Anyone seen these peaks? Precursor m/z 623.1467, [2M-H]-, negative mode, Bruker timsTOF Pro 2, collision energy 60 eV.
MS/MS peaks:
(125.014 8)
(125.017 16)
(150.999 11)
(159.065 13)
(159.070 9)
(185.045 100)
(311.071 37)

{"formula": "C16H13ClN4O", "groups": "amide, benzene ring, aryl chloride", "smiles": "c1ccc(Cl)cc1CC(=O)Nc1cccc(-c2nnc[nH]2)c1", "name": "2-(3-chlorophenyl)-N-[3-(4H-1,2,4-triazol-3-yl)phenyl]acetamide"}
